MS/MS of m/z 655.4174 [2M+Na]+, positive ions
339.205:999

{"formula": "C19H28N2O2", "instrument": "Bruker timsTOF Pro 2", "collision_energy": "40 eV", "ccs": "256.7"}
